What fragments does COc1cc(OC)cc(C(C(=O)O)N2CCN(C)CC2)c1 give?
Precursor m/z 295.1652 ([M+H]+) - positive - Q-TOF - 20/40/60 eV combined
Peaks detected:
{99.0922, 29%} C5H11N2+
{101.1080, 41%} C5H13N2+
{124.0524, 21%} C7H8O2+
{139.0760, 42%} C8H11O2+
{151.0764, 100%} C9H11O2+
{195.0656, 33%} C10H11O4+
{251.1757, 75%} C14H23N2O2+
{295.1653, 66%} C15H23N2O4+
CCS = 170.5
